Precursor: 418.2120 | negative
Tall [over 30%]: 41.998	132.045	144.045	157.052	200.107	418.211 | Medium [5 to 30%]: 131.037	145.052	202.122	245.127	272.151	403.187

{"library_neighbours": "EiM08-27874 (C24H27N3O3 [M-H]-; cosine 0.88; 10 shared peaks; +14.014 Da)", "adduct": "[M-H]-", "candidate_formulas": "C15H35F2N5O2S2 (-1.8 ppm), C16H36F2N3O3PS (+2.3 ppm), C15H27F2N9O3 (-2.9 ppm), C25H29N3O3 (-3.9 ppm); 40 CHNOPSFCl formulas within 5 ppm", "formula": "C25H29N3O3", "precursor_ion": "C25H28N3O3-", "fragments": "245.127 C14H17N2O2-; 200.107 C13H14NO-; 157.052 C10H7NO-; 145.052 C9H7NO-; 144.045 C9H6NO-; 132.045 C8H6NO-; 131.037 C8H5NO-; 41.998 CNO-", "diagnostic_ions": "41.998 = cyanate", "rdbe": "13", "class": "Organic acids and derivatives / Carboxylic acids and derivatives", "smiles": "COc1ccc2[nH]cc(CCNC(=O)C(CC(C)C)N3Cc4ccccc4C3=O)c2c1", "name": "EiM08-27871", "instrument": "Orbitrap ID-X, MSn scans merged into one pseudo-MS2", "collision_energy": "merged NCE 20/40/45/60"}
